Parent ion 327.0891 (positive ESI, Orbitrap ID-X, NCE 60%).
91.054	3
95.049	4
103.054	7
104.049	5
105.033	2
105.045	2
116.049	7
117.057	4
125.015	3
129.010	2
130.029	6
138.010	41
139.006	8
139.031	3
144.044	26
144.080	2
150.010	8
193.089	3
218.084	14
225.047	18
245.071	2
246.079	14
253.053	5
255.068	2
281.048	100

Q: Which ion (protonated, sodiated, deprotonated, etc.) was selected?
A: [M+H]+
Q: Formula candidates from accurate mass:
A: C16H11FN4O3 (+0.9 ppm), C18H15ClN2O2 (-1.2 ppm), C11H20ClF4O2P (-2.2 ppm), C11H12ClFN8O (+3.6 ppm); 37 CHNOPSFCl formulas within 5 ppm
Q: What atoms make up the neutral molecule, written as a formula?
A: C18H15ClN2O2
Q: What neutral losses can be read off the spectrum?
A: C2H6O (ethanol) to 281.048
Q: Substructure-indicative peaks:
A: 125.015 = chlorobenzyl
Q: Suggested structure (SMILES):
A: CCOC(=O)c1cn(-c2ccc(Cl)cc2)nc1-c1ccccc1
Q: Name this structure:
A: ethyl 1-(4-chlorophenyl)-3-phenyl-1H-pyrazole-4-carboxylate
